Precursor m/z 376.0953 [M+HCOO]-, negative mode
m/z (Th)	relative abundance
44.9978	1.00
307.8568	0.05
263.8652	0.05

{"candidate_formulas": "C10H22ClN3O5S (+0.7 ppm), C14H16F3N3OS (+1.4 ppm), C19H13F4N (-4.0 ppm); 35 CHNOPSFCl formulas within 5 ppm", "formula": "C14H16F3N3OS", "rdbe": "7", "smiles": "Cn1cc(-c2ccc(CCNC(=O)CCC(F)(F)F)s2)cn1", "instrument": "Orbitrap ID-X", "collision_energy": "merged NCE 15/20/60"}
